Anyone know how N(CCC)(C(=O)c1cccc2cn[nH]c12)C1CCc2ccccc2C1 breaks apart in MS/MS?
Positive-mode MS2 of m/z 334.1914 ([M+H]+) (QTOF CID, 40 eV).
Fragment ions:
strong (>30%): 145.0407 [C8H5N2O+]
medium (5-30%): 131.0865 [C10H11+] 117.0456 [C7H5N2+]
weak (<5%): 90.0344 91.0548 [C7H7+]
CCS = 180.6
